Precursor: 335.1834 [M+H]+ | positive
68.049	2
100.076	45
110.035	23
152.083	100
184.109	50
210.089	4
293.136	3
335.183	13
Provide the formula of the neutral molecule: C15H22N6O3. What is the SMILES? COC1CC(c2nc(C)no2)N(C(=O)Nc2ccnn2C(C)C)C1. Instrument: Bruker timsTOF Pro 2. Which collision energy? 20 eV. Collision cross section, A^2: 178.0.
